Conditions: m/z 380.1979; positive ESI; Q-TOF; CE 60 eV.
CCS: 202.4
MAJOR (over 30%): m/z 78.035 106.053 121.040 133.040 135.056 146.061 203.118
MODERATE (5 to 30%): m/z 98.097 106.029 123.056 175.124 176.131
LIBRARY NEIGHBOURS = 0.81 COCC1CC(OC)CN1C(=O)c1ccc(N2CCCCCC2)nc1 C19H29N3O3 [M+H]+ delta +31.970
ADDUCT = [M+H]+
CANDIDATE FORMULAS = C22H25N3O3 (+2.7 ppm), C10H25F4N9S (+4.3 ppm), C11H27F2N5O7 (+7.3 ppm), C19H26F5NO (-7.5 ppm); 56 CHNOPSFCl formulas within 10 ppm
FORMULA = C22H25N3O3
SMILES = COC(=O)c1ccc2c(c1)CCN2C(=O)c1ccc(N2CCCCCC2)nc1
NAME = methyl 1-[6-(azepan-1-yl)pyridine-3-carbonyl]-2,3-dihydro-1H-indole-5-carboxylate
